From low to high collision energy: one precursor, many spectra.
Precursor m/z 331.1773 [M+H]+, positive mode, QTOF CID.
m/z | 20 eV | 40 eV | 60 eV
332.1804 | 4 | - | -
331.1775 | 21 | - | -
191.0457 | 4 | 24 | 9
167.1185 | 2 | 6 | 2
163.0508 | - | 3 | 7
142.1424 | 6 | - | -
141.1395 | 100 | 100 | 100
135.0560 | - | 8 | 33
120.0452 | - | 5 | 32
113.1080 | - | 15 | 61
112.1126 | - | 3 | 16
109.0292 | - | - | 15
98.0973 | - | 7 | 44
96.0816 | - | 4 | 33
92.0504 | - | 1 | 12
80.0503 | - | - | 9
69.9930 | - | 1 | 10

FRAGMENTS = 191.0457 C9H7N2O3+, 141.1395 C8H17N2+, 135.0560 C7H7N2O+, 120.0452 C7H6NO+, 113.1080 C6H13N2+, 112.1126 C7H14N+, 98.0973 C6H12N+, 96.0816 C6H10N+
FORMULA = C17H22N4O3
SMILES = Cc1occc1-c1cc(NC(=O)N2CCC3CCC(C2)N3C)no1
